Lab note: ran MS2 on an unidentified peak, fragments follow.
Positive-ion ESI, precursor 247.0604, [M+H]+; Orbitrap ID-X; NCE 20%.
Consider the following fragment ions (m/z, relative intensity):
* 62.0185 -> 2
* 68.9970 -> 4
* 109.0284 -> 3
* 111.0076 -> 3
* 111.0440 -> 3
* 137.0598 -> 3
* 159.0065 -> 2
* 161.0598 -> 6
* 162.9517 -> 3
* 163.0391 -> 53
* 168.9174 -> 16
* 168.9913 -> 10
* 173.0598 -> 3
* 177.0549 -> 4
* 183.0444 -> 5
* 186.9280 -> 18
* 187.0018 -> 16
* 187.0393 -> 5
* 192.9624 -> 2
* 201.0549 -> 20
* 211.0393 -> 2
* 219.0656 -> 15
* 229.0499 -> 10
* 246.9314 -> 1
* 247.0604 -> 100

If [M+H]+ is correct, the neutral compound is 247.0604 - 1.0073 = 246.0531 Da.
5 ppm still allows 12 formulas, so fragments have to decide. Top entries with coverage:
C13H10O5 +1.2 ppm, 65%
C6H16ClN2O4P -2.0 ppm, 59%
C11H12F2O2S +2.1 ppm, 63%
C8H13F3O3S -2.5 ppm, 45%
C8H11ClN4O3 +4.7 ppm, 50%
The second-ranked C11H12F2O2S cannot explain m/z 183.0444, whereas C13H10O5 assigns it as C12H7O2+.
The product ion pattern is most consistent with C13H10O5 (mass error +1.2 ppm, RDBE 9).
Fragment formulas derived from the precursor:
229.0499 C13H9O4+, loss of water (H2O)
219.0656 C12H11O4+, loss of carbon monoxide (CO)
201.0549 C12H9O3+, loss of CH2O2
183.0444 C12H7O2+, loss of CH4O3
Answer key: hispidin (C13H10O5); SMILES O=c1cc(O)cc(C=Cc2ccc(O)c(O)c2)o1
Predicted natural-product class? Shikimates and Phenylpropanoids / Styrylpyrones
Anyone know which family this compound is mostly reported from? Hymenochaetaceae
